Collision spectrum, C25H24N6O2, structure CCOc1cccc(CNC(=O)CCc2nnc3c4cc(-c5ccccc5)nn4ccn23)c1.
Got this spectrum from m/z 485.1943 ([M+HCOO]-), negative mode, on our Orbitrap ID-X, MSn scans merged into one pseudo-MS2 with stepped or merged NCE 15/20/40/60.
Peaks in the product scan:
strong (>30%): 44.9977 168.0565 204.1027 [C12H14NO2-] 234.0783 [C13H8N5-] 288.0888 [C16H10N5O-] 439.1888 [C25H23N6O2-]
medium (5-30%): 65.0144 120.0454 [C7H6NO-] 192.0565 209.0830 210.0420 [C10H4N5O-] 223.0861 236.0938 [C13H10N5-] 260.0936 [C15H10N5-] 262.1094 [C15H12N5-] 264.0887 290.1045 [C16H12N5O-]
weak (<5%): 207.0674 208.0751 212.0575 [C10H6N5O-]
